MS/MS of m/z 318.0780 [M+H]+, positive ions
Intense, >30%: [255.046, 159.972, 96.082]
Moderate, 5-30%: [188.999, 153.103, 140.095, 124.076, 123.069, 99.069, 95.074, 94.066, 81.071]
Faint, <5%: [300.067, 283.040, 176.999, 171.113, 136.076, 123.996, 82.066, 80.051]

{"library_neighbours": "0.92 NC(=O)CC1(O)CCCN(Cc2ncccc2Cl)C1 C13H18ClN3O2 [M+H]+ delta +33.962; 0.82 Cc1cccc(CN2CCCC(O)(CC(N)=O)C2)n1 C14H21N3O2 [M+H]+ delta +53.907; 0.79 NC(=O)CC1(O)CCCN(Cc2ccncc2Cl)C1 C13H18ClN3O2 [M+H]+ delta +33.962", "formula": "C13H17Cl2N3O2", "groups": "amide, alcohol, tertiary amine, pyridine, piperidine, aryl chloride", "smiles": "NC(=O)CC1(O)CCCN(Cc2ncc(Cl)cc2Cl)C1", "instrument": "Bruker timsTOF Pro 2", "collision_energy": "40 eV", "ccs": "169.4"}
